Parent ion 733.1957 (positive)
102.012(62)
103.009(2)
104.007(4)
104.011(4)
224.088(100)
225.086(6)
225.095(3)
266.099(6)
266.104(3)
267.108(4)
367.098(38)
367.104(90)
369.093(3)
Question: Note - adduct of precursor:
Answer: [2M+H]+
Question: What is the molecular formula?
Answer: C19H15FN4OS
Question: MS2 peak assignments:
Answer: 102.012 C2H4N3S+
Question: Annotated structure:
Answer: O=C(CCc1c(-c2ccccc2)[nH]c2ccc(F)cc12)Nc1nncs1
Question: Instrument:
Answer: Bruker timsTOF Pro 2
Question: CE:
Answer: 40 eV
Question: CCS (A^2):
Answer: 244.8
